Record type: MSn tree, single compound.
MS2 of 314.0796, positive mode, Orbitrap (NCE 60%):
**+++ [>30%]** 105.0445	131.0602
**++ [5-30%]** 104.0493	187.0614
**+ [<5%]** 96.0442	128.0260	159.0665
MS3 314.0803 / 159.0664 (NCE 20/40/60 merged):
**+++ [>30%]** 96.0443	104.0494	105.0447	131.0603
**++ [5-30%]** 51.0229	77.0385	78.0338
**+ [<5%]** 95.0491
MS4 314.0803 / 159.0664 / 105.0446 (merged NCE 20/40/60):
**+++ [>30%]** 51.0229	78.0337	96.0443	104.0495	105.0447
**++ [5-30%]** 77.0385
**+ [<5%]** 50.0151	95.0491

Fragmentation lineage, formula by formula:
C15H13ClN5O+, minus C7H6ClNO gives C8H7N4+, minus C2H2N2 gives C6H5N2+
Which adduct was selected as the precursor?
[M+H]+
Deduce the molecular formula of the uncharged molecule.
C15H12ClN5O
Propose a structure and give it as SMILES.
C(C(=O)Nc1ccc(Cl)cc1)c1nc(-c2ccccn2)n[nH]1
